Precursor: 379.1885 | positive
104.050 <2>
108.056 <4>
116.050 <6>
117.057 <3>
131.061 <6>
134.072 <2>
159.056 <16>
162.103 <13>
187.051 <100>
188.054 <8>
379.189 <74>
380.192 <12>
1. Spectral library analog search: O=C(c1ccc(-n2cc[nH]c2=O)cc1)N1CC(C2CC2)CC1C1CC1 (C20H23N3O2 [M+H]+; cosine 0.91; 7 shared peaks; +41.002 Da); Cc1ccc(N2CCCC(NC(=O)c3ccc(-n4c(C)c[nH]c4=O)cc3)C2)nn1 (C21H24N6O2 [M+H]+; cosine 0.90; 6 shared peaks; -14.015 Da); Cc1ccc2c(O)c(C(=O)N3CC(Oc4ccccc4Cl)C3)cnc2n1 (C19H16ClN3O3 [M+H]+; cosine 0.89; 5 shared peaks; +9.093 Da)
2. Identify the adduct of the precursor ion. [M+H]+
3. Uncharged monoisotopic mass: 378.1804
4. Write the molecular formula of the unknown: C20H22N6O2
5. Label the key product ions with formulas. 187.051 C10H7N2O2+, 162.103 C9H12N3+, 159.056 C9H7N2O+
6. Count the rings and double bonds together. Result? 13
7. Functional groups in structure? amide; benzene ring; piperidine; imidazole
8. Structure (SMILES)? CN(C(=O)c1ccc(-n2cc[nH]c2=O)cc1)C1CCCN(c2cccnn2)C1
9. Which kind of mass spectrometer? Bruker timsTOF Pro 2
10. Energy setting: 20/40/60 eV combined
11. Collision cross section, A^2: 184.1
